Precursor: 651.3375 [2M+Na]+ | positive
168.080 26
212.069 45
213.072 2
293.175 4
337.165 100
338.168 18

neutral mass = 314.1743
formula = C17H22N4O2
fragments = 337.165 C17H22N4NaO2+; 212.069 C11H11NNaO2+
smiles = CC(C)c1nnc(CN2Cc3ccccc3C(C(=O)O)C2)n1C
name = 2-{[4-methyl-5-(propan-2-yl)-4H-1,2,4-triazol-3-yl]methyl}-1,2,3,4-tetrahydroisoquinoline-4-carboxylic acid
instrument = Bruker timsTOF Pro 2
collision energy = 60 eV
ccs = 250.7
